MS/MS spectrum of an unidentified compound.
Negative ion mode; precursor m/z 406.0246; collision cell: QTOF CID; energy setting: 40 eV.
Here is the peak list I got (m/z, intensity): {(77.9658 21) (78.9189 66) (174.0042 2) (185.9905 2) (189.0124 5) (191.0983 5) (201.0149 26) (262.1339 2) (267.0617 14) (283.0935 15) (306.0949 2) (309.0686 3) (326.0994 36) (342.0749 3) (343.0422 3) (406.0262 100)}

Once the [M-H]- adduct is accounted for, M = 406.0246 + 1.0073 = 407.0319 Da.
Elemental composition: C14H19BrFN3O3S, +1.0 ppm, RDBE 6.
Main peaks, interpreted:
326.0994 C14H17FN3O3S-, loss of hydrogen bromide (BrH)
283.0935 C13H16FN2O2S-, loss of CH2BrNO
201.0149 C7H6FN2O2S-, loss of C7H12BrNO
78.9189 Br-, loss of C14H18FN3O3S; bromide
77.9658 NO2S-, loss of C14H18BrFN2O
Top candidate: 3-[1-(2-bromo-6-fluoro-4-sulfamoylphenyl)piperidin-3-yl]propanamide, C14H19BrFN3O3S, SMILES NC(=O)CCC1CCCN(c2c(F)cc(S(N)(=O)=O)cc2Br)C1
